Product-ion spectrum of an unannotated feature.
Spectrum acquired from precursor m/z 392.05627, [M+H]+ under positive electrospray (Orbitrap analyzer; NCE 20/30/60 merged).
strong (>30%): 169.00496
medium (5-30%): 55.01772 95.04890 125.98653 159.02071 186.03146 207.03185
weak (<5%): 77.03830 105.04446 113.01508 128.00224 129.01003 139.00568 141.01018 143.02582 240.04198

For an [M+H]+ ion, the uncharged species has mass 392.05627 - 1.0073 = 391.0490 Da.
At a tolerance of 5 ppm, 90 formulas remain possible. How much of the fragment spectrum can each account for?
C18H15Cl2N3O3 -0.1 ppm, 100%
C17H15ClN3O4P +0.3 ppm, 100%
C11H8F3N7O6 +0.5 ppm, 100%
C12H12F2N5O6P -0.9 ppm, 100%
Both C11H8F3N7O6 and C18H15Cl2N3O3 rationalize the MS/MS pattern to the same extent, and the correct formula is C18H15Cl2N3O3 (-0.1 ppm, RDBE 12).
Given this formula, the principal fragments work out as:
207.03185 C10H8ClN2O+, loss of C8H8ClNO2
186.03146 C8H9ClNO2+, loss of C10H7ClN2O
169.00496 C8H6ClO2+, loss of C10H10ClN3O
143.02582 C7H8ClO+, loss of C11H8ClN3O2
129.01003 C6H6ClO+, loss of C12H10ClN3O2
113.01508 C6H6Cl+, loss of C12H10ClN3O3
55.01772 C3H3O+, loss of C15H13Cl2N3O2
Candidate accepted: c1c(Cl)cccc1-c1noc(CCNC(=O)c2ccc(Cl)c(OC)c2)n1, C18H15Cl2N3O3.
